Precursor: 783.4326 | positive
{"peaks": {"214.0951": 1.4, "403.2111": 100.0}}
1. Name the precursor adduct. [2M+Na]+
2. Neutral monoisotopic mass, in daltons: 380.2212
3. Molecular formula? C22H28N4O2
4. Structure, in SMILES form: COc1ccc2c(c1)C1(CC1)CN(C(=O)Nc1cc(C)n(C(C)C3CC3)n1)C2
5. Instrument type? Bruker timsTOF Pro 2
6. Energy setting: 40 eV
7. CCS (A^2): 285.9
